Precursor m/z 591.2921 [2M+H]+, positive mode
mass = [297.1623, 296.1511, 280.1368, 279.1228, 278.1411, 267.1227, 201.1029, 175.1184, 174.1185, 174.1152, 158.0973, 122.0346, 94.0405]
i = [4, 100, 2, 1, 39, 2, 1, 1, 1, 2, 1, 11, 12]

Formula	C16H17N5O
Fragments	296.1511 C16H18N5O+, 278.1411 C16H16N5+, 122.0346 C5H4N3O+, 94.0405 C4H4N3+
Rdbe	11
Smiles	c1cc2cc(NC(=O)c3nccnc3N)ccc2n1CCC
Instrument	Bruker timsTOF Pro 2
Collision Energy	20/40/60 eV combined
Ccs	251.1
